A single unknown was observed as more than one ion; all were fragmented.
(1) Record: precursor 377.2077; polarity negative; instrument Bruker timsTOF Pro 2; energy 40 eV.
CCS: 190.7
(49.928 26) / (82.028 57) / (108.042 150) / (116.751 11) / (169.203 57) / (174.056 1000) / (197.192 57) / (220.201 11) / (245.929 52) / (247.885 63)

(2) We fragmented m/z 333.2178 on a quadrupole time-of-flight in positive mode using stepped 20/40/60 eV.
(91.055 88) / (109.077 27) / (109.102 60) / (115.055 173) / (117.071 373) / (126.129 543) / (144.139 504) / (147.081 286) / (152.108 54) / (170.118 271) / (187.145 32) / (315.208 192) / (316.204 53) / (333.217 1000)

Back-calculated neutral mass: 332.2095 from 377.2077 as [M+HCOO]-; 332.2105 from 333.2178 as [M+H]+.
formula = C19H28N2O3
fragments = from the [M+HCOO]- precursor, 174.056 C10H8NO2-
smiles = C1(O)CCN(C(=O)NCc2cccc3c2CCOC3)CC(C)(C)C1
